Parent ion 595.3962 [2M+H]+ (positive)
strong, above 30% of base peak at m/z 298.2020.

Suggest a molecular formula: C16H27NO4
Fragment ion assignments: 298.2020 C16H28NO4+
Instrument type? Bruker timsTOF Pro 2
Collision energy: 20 eV
Collision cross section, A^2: 256.4
